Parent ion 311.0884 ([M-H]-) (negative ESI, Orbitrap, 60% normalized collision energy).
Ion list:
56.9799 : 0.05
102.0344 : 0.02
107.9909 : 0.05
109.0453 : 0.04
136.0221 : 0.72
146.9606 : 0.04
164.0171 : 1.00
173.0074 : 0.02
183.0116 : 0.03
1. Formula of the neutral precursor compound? C14H20N2O2S2
2. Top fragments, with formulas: 164.0171 C8H6NOS-; 136.0221 C7H6NS-; 107.9909 C5H2NS-; 56.9799 C2HS-
3. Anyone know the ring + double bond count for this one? 6
4. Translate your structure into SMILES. CCCCNC(=S)Nc1sc2c(c1C(=O)OC)CCC2
